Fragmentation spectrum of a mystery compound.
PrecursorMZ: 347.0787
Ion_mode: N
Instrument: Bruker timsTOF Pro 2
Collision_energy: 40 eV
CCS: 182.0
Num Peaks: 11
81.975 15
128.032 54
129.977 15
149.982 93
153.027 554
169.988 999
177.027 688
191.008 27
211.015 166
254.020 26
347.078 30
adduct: [M-H]-
formula: C16H14F2N4OS
smiles: c1c(F)cc(F)cc1Nc1nc(C(=O)NC2CCC(C#N)C2)cs1
name: rac-N-[(1R,3S)-3-cyanocyclopentyl]-2-[(3,5-difluorophenyl)amino]-1,3-thiazole-4-carboxamide
